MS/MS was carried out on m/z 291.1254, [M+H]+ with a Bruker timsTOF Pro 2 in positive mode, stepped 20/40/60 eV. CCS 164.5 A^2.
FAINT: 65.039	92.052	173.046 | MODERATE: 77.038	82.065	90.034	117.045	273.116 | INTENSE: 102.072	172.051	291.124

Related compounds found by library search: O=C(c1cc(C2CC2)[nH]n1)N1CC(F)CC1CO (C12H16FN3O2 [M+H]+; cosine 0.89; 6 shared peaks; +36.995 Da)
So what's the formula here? C14H15FN4O2
Which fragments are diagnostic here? 77.038 = phenyl
Unsaturation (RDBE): 9
SMILES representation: c1cccc(-n2cnc(C(=O)N3CC(F)CC3CO)n2)c1
